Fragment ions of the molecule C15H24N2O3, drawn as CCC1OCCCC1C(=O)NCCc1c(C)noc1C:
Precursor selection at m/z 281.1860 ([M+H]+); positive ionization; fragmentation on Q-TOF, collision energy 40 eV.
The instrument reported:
71.0501 156
82.0661 999
95.0861 342
112.0765 122
113.0970 177
124.0764 904
141.1029 570
